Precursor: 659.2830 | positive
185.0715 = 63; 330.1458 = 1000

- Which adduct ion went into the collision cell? [2M+H]+
- So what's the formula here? C17H19N3O4
- Main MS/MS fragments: 330.1458 C17H20N3O4+, 185.0715 C11H9N2O+
- Proper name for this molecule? 2-{4-[4-(4-methyl-1H-pyrazol-1-yl)benzoyl]morpholin-3-yl}acetic acid
- Predicted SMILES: Cc1cnn(-c2ccc(C(=O)N3CCOCC3CC(=O)O)cc2)c1
- Instrument: Bruker timsTOF Pro 2
- Energy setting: 20 eV
- CCS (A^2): 250.4
